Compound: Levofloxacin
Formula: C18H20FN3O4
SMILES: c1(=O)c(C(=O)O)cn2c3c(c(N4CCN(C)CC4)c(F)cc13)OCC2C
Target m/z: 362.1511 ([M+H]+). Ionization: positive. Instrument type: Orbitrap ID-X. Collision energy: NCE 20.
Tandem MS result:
261.1035 = 11
318.1614 = 100
362.1511 = 71
